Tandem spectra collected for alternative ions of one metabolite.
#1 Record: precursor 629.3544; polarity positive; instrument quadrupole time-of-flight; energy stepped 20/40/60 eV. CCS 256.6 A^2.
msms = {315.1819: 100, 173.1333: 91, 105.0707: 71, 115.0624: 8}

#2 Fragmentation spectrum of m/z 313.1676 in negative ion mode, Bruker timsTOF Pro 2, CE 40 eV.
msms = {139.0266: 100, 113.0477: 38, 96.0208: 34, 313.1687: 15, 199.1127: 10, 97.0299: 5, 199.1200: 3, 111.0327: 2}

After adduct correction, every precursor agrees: 314.1736 from 629.3544 as [2M+H]+, 314.1749 from 313.1676 as [M-H]-.
formula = C17H22N4O2
fragments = from the [M-H]- precursor, 199.1127 C14H15O-; 139.0266 C4H3N4O2-; 113.0477 C3H5N4O-; 96.0208 C3H2N3O-
smiles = Cc1ccccc1C1(C(=O)NCc2n[nH]c(=O)[nH]2)CCCCC1
